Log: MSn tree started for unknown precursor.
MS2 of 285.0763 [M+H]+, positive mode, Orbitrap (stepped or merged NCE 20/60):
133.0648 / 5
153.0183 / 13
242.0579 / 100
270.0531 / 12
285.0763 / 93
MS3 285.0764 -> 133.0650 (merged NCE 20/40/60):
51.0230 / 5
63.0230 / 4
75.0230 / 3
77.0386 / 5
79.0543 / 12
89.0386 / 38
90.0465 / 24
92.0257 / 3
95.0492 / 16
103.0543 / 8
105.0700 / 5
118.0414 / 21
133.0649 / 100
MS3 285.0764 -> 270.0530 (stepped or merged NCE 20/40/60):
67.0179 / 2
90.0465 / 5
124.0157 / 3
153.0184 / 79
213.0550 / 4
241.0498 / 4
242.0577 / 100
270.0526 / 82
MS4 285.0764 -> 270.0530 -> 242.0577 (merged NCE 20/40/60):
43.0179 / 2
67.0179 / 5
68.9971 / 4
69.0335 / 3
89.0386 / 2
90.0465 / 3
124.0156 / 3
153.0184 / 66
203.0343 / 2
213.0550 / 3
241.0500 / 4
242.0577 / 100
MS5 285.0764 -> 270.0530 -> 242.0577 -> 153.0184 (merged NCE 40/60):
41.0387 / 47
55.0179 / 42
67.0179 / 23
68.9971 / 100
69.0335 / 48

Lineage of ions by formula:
C16H13O5+ -(CH3)-> C15H10O5+ -(CO)-> C14H10O4+
Question: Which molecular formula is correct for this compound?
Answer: C16H12O5
Question: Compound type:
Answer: Phenylpropanoids and polyketides > Flavonoids > O-methylated flavonoids
Question: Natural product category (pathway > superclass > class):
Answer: Shikimates and Phenylpropanoids / Flavonoids
Question: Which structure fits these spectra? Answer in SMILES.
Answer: COc1ccc(-c2cc(=O)c3c(O)cc(O)cc3o2)cc1
Question: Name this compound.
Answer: acacetin
